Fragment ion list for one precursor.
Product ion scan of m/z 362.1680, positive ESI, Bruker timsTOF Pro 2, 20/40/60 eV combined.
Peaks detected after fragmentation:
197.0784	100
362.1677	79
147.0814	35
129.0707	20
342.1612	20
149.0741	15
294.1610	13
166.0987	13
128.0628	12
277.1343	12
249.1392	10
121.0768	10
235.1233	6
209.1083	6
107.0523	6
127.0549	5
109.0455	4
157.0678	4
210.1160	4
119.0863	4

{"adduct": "[M+H]+", "formula": "C19H21F2N3O2", "smiles": "Cn1cc(C2CC2C(=O)NC2CCCc3cc(OC(F)F)ccc32)cn1"}
